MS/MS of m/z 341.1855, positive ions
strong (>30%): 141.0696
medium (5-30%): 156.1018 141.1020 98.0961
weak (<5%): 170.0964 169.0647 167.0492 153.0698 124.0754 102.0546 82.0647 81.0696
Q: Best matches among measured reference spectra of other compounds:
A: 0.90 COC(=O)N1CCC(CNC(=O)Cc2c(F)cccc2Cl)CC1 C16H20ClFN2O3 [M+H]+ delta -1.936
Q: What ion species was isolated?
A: [M+H]+
Q: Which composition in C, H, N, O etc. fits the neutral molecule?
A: C20H24N2O3
Q: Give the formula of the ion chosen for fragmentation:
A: C20H25N2O3+
Q: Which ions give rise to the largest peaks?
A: 156.1018 C8H14NO2+; 153.0698 C12H9+; 141.1020 C7H13N2O+; 141.0696 C11H9+; 98.0961 C6H12N+
Q: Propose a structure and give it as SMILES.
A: COC(=O)N1CCC(CNC(=O)Cc2cccc3ccccc23)CC1
Q: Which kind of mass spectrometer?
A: Orbitrap ID-X
Q: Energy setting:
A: 60% (normalized)
